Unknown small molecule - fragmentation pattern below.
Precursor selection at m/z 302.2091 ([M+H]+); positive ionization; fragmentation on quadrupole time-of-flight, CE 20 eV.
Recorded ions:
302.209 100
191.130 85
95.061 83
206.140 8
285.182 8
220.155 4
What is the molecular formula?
C15H23N7
Proposed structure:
CNc1cc(N2CCCC2CNCc2cnn(C)c2)ncn1
